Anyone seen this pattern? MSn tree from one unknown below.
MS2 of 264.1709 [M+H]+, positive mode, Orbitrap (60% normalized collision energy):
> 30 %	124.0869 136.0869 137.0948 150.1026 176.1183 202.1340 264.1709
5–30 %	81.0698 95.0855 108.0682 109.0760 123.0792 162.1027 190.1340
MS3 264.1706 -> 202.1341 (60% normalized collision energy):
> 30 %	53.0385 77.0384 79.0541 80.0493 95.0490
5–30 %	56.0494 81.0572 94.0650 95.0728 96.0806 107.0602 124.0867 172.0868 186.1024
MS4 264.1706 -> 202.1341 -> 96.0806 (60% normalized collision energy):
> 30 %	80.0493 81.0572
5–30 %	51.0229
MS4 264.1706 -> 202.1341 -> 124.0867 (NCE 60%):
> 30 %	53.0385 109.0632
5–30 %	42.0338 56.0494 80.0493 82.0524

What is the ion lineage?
C14H22N3O2+ -(C2H6O2)-> C12H16N3+ -(C6H6N2)-> C6H10N+
C14H22N3O2+ -(C2H6O2)-> C12H16N3+ -(C6H6)-> C6H10N3+
What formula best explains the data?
C14H21N3O2
Canonical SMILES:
CCc1cc(N2CCCC(CCC(=O)O)C2)ncn1
